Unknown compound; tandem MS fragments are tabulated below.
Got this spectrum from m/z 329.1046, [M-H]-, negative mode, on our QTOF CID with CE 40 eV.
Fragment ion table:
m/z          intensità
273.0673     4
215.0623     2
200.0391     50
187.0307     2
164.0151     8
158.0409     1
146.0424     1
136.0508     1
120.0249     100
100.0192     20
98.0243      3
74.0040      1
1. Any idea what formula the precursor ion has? C16H14FN4O3-
2. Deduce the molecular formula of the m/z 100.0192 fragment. C7H2N-
3. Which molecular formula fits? C16H15FN4O3
4. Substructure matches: amide, nitrile, benzene ring, morpholine, aryl fluoride
5. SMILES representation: Cc1noc(C2C(C)OCCN2C(=O)c2ccc(F)c(C#N)c2)n1
6. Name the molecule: 2-fluoro-5-[(2R,3S)-2-methyl-3-(3-methyl-1,2,4-oxadiazol-5-yl)morpholine-4-carbonyl]benzonitrile
